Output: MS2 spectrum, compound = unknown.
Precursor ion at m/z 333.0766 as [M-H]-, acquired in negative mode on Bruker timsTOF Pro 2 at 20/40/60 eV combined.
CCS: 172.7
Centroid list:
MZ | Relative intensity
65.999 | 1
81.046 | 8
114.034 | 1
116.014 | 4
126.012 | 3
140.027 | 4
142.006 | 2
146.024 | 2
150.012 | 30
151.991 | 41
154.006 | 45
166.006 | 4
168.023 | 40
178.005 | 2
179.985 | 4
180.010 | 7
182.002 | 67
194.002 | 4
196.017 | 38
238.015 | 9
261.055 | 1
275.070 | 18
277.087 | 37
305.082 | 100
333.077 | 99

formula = C15H15ClN4O3
groups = amide, lactam, benzene ring, pyrazole, aryl chloride
smiles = Cn1nccc1CNC(=O)CN1C(=O)COc2ccc(Cl)cc21
